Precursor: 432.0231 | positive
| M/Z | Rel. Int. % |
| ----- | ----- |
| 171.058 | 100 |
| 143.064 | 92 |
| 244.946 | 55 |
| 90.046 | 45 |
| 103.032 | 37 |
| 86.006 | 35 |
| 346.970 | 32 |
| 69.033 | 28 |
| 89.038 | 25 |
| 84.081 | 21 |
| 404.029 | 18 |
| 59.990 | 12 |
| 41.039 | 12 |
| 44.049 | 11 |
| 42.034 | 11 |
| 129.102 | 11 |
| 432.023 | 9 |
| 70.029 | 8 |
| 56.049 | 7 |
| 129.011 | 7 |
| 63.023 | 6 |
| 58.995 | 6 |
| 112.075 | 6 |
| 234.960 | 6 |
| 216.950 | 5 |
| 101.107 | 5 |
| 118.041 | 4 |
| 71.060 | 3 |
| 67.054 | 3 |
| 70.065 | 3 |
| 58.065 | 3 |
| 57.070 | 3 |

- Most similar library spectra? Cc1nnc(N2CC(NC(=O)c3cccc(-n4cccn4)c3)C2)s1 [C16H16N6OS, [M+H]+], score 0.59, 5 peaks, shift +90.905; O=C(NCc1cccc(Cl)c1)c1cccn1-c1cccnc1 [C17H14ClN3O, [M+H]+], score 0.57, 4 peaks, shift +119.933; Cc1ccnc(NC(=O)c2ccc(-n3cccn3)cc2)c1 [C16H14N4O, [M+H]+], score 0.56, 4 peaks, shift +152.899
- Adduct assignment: [M+H]+
- Formula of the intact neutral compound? C15H18IN3O2S
- Formula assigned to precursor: C15H19IN3O2S+
- For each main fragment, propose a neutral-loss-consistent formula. 244.946 C8H6IO+; 171.058 C7H11N2OS+; 143.064 C6H11N2S+
- Which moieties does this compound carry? amide, lactam, benzene ring, piperazine
- Deduced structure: CCC1C(=O)NCCN1C(=S)NC(=O)c1ccc(C)c(I)c1
- Instrument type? Orbitrap ID-X, MSn scans merged into one pseudo-MS2
- Which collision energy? merged NCE 15/20/40/60
